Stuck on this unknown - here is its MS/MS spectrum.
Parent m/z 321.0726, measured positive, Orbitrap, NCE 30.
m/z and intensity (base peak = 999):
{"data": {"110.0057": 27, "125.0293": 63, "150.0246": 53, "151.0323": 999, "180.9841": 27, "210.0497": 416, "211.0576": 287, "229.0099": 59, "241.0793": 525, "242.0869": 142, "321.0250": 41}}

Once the [M+H]+ adduct is accounted for, M = 321.0726 - 1.0073 = 320.0653 Da.
Entry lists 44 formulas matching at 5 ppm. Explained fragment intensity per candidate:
C15H16N2O2S2 0.0 ppm, 99%
C13H10F2N6S -0.8 ppm, 73%
C10H11F3N6OS -4.3 ppm, 93%
The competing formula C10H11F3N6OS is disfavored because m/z 242.0869, explained by C15H16N2O2S2 as C14H14N2S+, is not a subformula ion of it.
Final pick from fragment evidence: C15H16N2O2S2, at 0.0 ppm, RDBE 9.
Observed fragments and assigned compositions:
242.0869 C14H14N2S+, loss of CH3O2S
241.0793 C14H13N2S+, loss of CH4O2S
211.0576 C14H11S+, loss of CH6N2O2S
210.0497 C14H10S+, loss of CH7N2O2S
151.0323 C7H7N2S+, loss of C8H10O2S
Formula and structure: C15H16N2O2S2; c1csc(C2=NN(S(C)(=O)=O)C(c3ccccc3C)C2)c1
A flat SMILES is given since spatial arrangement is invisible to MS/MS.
